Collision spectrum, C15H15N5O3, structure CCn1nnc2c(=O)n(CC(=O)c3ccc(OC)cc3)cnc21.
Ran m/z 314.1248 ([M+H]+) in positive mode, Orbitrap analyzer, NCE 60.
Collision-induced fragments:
54.034:10 67.029:34 82.065:16 94.040:33 95.060:37 121.064:100 122.034:13 148.075:10
